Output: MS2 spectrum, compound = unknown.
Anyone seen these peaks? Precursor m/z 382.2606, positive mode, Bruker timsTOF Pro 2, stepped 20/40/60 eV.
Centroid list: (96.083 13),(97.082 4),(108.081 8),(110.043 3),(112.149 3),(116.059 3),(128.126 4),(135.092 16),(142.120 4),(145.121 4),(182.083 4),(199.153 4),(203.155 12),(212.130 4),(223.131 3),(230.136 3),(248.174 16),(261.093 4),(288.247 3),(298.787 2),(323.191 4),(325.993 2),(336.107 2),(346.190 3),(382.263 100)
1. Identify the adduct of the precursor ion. [M+H]+
2. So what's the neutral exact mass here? 381.2529
3. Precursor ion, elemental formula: C22H32N5O+
4. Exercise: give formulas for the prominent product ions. 248.174 C14H22N3O+, 212.130 C14H16N2+, 203.155 C13H19N2+, 182.083 C12H10N2+, 135.092 C8H11N2+
5. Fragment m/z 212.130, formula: C14H16N2+
6. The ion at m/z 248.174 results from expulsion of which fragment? C8H10N2
7. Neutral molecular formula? C22H31N5O
8. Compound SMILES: CN(C)c1ccc(CNC(=O)C2CCn3c(cnc3C3CCCCC3)C2)cn1
